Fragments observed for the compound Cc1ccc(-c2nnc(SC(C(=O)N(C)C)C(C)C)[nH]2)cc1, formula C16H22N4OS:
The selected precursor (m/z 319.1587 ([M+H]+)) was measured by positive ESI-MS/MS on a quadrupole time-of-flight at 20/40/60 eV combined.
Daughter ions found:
abundant | 192.0598 [C9H10N3S+], 246.1071 [C13H16N3S+], 274.1021 [C14H16N3OS+]
less abundant | 118.0656, 191.0520, 319.1601 [C16H23N4OS+]
low abundance | 72.0452 [C3H6NO+], 134.0844
Collision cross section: 175.6
